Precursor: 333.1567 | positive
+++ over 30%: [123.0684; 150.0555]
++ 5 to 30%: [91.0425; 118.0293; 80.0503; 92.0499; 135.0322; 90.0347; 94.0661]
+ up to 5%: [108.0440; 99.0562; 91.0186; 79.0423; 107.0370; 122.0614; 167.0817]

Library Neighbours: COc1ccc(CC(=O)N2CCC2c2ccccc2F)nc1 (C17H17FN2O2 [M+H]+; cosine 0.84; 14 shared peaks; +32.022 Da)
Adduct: [M+H]+
Neutral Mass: 332.1485
Formula: C16H20N4O4
Fragments: 150.0555 C8H8NO2+; 118.0293 C7H4NO+; 91.0425 C6H5N+
Smiles: COc1cc(CC(=O)NC2COCC2Oc2cnn(C)c2)ccn1
Name: 2-(2-methoxypyridin-4-yl)-N-[(3S,4S)-4-[(1-methyl-1H-pyrazol-4-yl)oxy]oxolan-3-yl]acetamide
Instrument: Bruker timsTOF Pro 2
Collision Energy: 60 eV
Ccs: 175.1
